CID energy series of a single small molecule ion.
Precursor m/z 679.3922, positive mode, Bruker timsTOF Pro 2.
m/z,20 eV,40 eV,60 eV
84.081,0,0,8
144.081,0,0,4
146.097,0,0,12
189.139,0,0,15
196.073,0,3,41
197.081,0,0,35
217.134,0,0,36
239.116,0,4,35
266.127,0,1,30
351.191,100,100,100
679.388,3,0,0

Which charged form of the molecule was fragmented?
[2M+Na]+
Assigned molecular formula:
C17H24N6O
Deduced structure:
c1ccccc1N1CCCC(N(C)Cc2nnnn2CCC)C1=O
